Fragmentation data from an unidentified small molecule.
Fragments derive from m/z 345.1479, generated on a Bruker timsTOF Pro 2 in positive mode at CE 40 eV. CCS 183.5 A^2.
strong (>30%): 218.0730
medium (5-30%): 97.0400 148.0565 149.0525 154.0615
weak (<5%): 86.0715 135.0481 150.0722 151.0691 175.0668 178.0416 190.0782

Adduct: [M+H]+
Neutral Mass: 344.1397
Precursor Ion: C16H18FN6O2+
Fragments: 218.0730 C11H9FN3O+, 175.0668 C10H8FN2+, 154.0615 C6H8N3O2+, 97.0400 C4H5N2O+
Formula: C16H17FN6O2
Rdbe: 11
Groups: urea; benzene ring; pyrazole; aryl fluoride
Smiles: C(c1noc(C)n1)N(C)C(=O)Nc1cc(C)n(-c2cccc(F)c2)n1
